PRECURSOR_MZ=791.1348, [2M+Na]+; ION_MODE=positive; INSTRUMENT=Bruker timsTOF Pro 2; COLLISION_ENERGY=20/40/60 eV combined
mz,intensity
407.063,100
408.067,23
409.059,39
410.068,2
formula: C17H13ClN6O3
fragments: 407.063 C17H13ClN6NaO3+
